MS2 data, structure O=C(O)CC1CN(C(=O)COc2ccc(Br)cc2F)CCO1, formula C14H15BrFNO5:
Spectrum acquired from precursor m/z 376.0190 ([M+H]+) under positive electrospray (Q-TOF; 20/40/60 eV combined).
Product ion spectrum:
315.998 999 C12H12BrFNO3+
127.064 535 C6H9NO2+
376.020 406 C14H16BrFNO5+
358.007 217 C14H14BrFNO4+
86.060 127 C4H8NO+
96.037 88 C6H5F+
70.029 86 C3H4NO+
85.053 69 C4H7NO+
114.056 60 C5H8NO2+
98.059 55 C5H8NO+
146.083 43
186.075 40 C8H12NO4+
204.947 39
96.046 36
